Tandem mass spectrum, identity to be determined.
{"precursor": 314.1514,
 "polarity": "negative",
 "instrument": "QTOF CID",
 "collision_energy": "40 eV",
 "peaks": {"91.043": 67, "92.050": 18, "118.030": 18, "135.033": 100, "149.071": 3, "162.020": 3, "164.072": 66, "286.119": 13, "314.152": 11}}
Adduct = [M-H]-
Formula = C17H21N3O3
Smiles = c1(NC(=O)Cc2c(C)nn(C)c2C)ccc(C(=O)OCC)cc1
